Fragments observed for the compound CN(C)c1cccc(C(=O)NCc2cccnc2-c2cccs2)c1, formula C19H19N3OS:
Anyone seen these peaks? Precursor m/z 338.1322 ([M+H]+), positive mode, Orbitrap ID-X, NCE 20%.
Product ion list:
338.132 ... 100 [C19H20N3OS+]
148.075 ... 36 [C9H10NO+]
174.037 ... 21 [C10H8NS+]
162.037 ... 3 [C9H8NS+]
242.096 ... 3
